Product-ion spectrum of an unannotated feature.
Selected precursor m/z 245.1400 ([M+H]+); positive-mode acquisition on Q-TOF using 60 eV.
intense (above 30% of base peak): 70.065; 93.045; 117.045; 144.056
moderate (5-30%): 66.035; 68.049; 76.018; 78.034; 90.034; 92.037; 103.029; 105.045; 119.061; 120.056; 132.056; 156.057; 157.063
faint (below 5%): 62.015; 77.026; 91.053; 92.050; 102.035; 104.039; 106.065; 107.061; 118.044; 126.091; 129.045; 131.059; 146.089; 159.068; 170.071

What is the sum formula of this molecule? C13H16N4O. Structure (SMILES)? CCC(=O)N1CCC(Nc2ccc(C#N)nc2)C1.
